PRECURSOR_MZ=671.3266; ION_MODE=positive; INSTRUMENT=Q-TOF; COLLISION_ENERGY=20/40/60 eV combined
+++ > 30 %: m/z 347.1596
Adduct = [2M+Na]+
Neutral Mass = 324.1699
Formula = C17H20N6O
Precursor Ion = C34H40N12NaO2+
Fragments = 347.1596 C17H20N6NaO+
